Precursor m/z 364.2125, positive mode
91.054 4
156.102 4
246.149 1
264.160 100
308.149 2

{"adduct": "[M+H]+", "neutral_mass": "363.2046", "candidate_formulas": "C17H30FNO6 (-1.4 ppm), C20H29NO5 (+1.8 ppm), C18H31F2NO2S (+2.4 ppm); 14 CHNOPSFCl formulas within 5 ppm", "formula": "C20H29NO5", "fragments": "264.160 C15H22NO3+, 156.102 C8H14NO2+, 91.054 C7H7+", "smiles": "CC(C(=O)OCc1ccccc1)C(O)C1CCCN1C(=O)OC(C)(C)C", "instrument": "Orbitrap ID-X", "collision_energy": "NCE 15%"}
